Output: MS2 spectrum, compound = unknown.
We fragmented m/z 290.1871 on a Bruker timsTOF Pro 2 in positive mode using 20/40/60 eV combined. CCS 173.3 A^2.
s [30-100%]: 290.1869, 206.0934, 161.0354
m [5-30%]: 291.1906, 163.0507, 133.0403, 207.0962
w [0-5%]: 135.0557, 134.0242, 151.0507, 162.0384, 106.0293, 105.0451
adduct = [M+H]+
neutral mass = 289.1790
precursor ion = C16H24N3O2+
formula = C16H23N3O2
rdbe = 7
name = N-ethyl-N-(2-ethylbutyl)-3-methyl-[1,2]oxazolo[5,4-b]pyridine-5-carboxamide
smiles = CCC(CC)CN(CC)C(=O)c1cnc2onc(C)c2c1
